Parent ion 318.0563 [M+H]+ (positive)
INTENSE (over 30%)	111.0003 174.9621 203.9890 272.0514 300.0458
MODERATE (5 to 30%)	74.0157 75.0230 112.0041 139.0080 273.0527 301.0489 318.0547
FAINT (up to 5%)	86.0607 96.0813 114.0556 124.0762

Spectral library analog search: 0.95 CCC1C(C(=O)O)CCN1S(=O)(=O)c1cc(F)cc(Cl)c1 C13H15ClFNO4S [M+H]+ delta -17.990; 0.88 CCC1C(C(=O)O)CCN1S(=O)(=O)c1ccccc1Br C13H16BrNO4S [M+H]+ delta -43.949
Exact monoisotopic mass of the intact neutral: 317.0489
Possible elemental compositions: C13H16ClNO4S (+0.5 ppm), C12H14ClFN3O2P (-1.9 ppm), C13H10F3NO5 (-6.6 ppm); 71 CHNOPSFCl formulas within 10 ppm
Suggest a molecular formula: C13H16ClNO4S
IHD? 6
SMILES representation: CCC1C(C(=O)O)CCN1S(=O)(=O)c1cccc(Cl)c1
Which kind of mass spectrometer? Bruker timsTOF Pro 2
Collision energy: stepped 20/40/60 eV
Collision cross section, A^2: 164.3
